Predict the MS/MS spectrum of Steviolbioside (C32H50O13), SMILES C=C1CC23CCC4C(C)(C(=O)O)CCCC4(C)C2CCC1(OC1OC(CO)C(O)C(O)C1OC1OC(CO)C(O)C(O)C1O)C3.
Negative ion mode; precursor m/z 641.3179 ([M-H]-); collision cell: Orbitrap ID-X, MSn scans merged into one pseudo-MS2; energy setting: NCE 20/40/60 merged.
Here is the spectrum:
Big peaks (> 30 %): [641.315 [C32H49O13-]]
Mid-size peaks (5–30 %): [59.013 [C2H3O2-]	71.013 [C3H3O2-]	85.029 [C4H5O2-]	101.024 [C4H5O3-]	317.211 [C20H29O3-]	479.263 [C26H39O8-]]
Small peaks (≤ 5 %): [113.024 [C5H5O3-]]
